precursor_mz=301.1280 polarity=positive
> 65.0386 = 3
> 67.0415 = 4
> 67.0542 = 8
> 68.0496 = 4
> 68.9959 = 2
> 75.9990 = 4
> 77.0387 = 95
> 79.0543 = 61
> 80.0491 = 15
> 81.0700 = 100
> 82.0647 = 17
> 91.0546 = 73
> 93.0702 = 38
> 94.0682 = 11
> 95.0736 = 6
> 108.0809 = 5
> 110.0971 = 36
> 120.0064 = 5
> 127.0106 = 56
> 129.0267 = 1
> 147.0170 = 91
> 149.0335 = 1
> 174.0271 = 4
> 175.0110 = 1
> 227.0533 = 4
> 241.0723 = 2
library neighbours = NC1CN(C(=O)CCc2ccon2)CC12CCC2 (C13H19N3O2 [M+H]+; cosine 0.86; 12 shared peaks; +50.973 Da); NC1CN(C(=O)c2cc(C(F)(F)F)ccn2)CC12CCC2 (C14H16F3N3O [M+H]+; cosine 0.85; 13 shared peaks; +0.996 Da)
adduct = [M+H]+
neutral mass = 300.1198
formula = C13H15F3N4O
smiles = O=C(NC12CCCC1CNC2)c1cc(C(F)(F)F)ncn1
instrument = Bruker timsTOF Pro 2
collision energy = 60 eV
ccs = 169.4
